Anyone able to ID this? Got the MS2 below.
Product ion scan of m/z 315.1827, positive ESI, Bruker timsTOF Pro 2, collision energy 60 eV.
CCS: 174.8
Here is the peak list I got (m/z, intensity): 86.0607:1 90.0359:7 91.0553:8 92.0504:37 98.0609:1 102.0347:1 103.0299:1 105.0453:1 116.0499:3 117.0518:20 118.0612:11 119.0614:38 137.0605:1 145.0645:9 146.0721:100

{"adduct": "[M+H]+", "neutral_mass": "314.1743", "fragments": "146.0721 C8H8N3+; 92.0504 C6H6N+; 91.0553 C7H7+; 90.0359 C6H4N+", "formula": "C17H22N4O2", "groups": "amide; pyridine; morpholine; pyrazole", "smiles": "Cc1cnc2c(cnn2CC(=O)N2CCOCC2CC2CC2)c1"}
